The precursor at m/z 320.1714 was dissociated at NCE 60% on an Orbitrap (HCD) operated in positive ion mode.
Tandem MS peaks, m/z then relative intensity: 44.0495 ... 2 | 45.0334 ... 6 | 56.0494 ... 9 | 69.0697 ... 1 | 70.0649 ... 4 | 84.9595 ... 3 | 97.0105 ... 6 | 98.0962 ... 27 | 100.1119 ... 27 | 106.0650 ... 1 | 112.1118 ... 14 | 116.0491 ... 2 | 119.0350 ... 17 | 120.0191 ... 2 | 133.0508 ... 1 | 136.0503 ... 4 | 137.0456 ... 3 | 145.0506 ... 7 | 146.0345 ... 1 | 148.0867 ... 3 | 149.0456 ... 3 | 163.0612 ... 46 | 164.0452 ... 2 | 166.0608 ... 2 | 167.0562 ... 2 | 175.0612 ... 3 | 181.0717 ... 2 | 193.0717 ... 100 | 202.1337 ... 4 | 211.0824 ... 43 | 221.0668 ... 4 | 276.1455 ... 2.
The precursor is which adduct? [M+H]+
Which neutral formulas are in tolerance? C13H23F2N5S (-0.3 ppm), C15H21N5O3 (-1.0 ppm), C10H21F4N5O2 (+3.1 ppm); 12 CHNOPSFCl formulas within 5 ppm
Formula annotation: C15H21N5O3
MS2 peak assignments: 193.0717 C8H9N4O2+; 163.0612 C7H7N4O+; 145.0506 C7H5N4+; 119.0350 C5H3N4+; 112.1118 C7H14N+; 100.1119 C6H14N+; 98.0962 C6H12N+; 56.0494 C3H6N+
Name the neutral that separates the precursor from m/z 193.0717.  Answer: C7H13NO
What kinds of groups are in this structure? amide; alcohol; piperidine; pyrazole; pyrimidine
Elucidated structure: CC1CCN(C(=O)Cn2cnc3c(cnn3CCO)c2=O)CC1
